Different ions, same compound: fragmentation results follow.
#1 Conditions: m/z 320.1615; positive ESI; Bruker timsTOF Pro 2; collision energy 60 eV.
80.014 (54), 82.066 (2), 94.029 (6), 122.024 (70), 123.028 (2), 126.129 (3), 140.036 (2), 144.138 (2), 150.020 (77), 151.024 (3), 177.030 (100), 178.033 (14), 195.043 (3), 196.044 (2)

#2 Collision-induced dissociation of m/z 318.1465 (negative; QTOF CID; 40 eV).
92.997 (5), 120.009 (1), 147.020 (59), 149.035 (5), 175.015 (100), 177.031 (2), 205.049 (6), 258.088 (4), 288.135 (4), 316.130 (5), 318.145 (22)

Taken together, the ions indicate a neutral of 319.1542 from 320.1615 as [M+H]+; 319.1538 from 318.1465 as [M-H]-.
Identify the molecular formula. C16H21N3O4. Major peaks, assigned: from the [M-H]- precursor, 288.135 C15H18N3O3-; 258.088 C13H12N3O3-; 175.015 C8H3N2O3-; 149.035 C7H5N2O2-; 147.020 C7H3N2O2-. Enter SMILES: CCCC1(CO)CCN(C(=O)c2c(C)oc3nc[nH]c(=O)c23)C1.
